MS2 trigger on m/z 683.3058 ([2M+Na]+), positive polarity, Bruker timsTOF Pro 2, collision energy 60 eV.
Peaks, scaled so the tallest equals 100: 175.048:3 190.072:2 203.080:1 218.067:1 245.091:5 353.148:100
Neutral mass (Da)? 330.1580
Best-fit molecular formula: C18H22N2O4
Which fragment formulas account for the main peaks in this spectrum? 353.148 C18H22N2NaO4+; 245.091 C11H14N2NaO3+
Connectivity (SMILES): Cc1ccccc1OC(C)CNC(=O)c1ncoc1C1CCCO1
